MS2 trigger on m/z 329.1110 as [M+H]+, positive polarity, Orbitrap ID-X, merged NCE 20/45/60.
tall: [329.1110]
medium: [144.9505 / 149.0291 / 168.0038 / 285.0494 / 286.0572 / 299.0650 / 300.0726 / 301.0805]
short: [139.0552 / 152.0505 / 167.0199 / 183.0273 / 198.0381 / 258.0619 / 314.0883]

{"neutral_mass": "328.1046", "precursor_ion": "C18H18FN2OS+", "fragments": "314.0883 C17H15FN2OS+, 301.0805 C16H14FN2OS+, 300.0726 C16H13FN2OS+, 299.0650 C16H12FN2OS+, 286.0572 C15H11FN2OS+, 285.0494 C15H10FN2OS+, 258.0619 C14H11FN2S+", "neutral_losses": "CH3 (a methyl radical) to 314.0883; C2H4 (ethylene) to 301.0805", "formula": "C18H17FN2OS", "rdbe": "11", "groups": "methoxy; benzene ring; thiazole; aryl fluoride", "name": "N-(3-ethyl-4-(3-fluoro-4-methoxyphenyl)-1,3-thiazol-2(3H)-ylidene)-N-phenylamine", "smiles": "c1c(-c2csc(=Nc3ccccc3)n2CC)ccc(OC)c1F"}
